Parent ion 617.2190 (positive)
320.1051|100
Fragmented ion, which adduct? [2M+Na]+
So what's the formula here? C13H19N3O3S
Rings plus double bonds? 6
MS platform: Bruker timsTOF Pro 2
Energy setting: 40 eV
Collision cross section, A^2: 261.0
